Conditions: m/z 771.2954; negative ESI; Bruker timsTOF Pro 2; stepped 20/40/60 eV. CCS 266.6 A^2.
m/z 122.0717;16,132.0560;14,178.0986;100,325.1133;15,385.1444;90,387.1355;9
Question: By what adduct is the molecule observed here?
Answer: [2M-H]-
Question: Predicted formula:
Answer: C20H23ClN4O2
Question: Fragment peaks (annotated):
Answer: 178.0986 C9H12N3O-; 132.0560 C7H6N3-; 122.0717 C6H8N3-
Question: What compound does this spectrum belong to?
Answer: 3-[(4-chlorophenyl)(cyclopropyl)methyl]-1-[2-(morpholin-4-yl)pyridin-3-yl]urea
Question: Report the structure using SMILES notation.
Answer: O=C(Nc1cccnc1N1CCOCC1)NC(c1ccc(Cl)cc1)C1CC1
